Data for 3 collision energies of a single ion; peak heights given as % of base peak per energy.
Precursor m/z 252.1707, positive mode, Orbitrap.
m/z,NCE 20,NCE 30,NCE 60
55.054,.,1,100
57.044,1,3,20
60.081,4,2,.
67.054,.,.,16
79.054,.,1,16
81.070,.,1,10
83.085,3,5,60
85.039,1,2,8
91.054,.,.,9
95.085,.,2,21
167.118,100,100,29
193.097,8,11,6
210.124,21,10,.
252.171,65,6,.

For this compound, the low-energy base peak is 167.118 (C9H15N2O+) and the high-energy base peak is 55.054 (C4H7+).
What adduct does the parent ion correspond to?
[M+H]+
Proposed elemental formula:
C13H21N3O2
Putative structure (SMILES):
c1(NC(=O)NC(C)C)cc(C2(C)CCCC2)on1
